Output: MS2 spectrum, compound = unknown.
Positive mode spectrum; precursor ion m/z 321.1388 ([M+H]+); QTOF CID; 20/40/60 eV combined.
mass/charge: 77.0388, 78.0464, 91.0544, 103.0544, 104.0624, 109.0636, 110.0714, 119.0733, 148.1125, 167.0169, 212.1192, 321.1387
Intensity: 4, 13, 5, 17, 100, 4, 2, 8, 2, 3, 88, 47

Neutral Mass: 320.1307
Fragments: 212.1192 C13H14N3+, 119.0733 C8H9N+, 104.0624 C8H8+, 103.0544 C8H7+, 78.0464 C6H6+
Diagnostic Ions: 91.0544 = benzyl/tropylium; 77.0388 = phenyl
Formula: C15H20N4O2S
Rdbe: 8
Name: N,N-dimethyl-1-(4-{[(5-methylpyrimidin-4-yl)amino]methyl}phenyl)methanesulfonamide
Smiles: Cc1cncnc1NCc1ccc(CS(=O)(=O)N(C)C)cc1
